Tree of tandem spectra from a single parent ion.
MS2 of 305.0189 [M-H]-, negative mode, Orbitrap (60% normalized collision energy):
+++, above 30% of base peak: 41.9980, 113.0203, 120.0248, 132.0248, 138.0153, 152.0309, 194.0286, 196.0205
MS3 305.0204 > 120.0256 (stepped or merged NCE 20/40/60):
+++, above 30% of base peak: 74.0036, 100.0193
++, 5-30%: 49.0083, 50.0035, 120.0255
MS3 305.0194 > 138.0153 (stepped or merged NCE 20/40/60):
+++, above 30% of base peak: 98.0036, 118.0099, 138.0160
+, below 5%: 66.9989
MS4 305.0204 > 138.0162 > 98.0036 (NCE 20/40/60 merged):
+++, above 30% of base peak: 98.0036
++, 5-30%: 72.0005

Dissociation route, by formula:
C14H7F2N2O2S- -(C7H4FNO2S)-> C7H3FN-
C14H7F2N2O2S- -(C7H5NO2S)-> C7H2F2N- -(F2H2)-> C7N-
1. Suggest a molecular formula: C14H8F2N2O2S
2. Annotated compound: 3,5-DIFLUORO-N-[3-(THIOPHEN-2-YL)-1,2-OXAZOL-5-YL]BENZAMIDE
3. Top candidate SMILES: O=C(Nc1cc(-c2cccs2)no1)c1cc(F)cc(F)c1
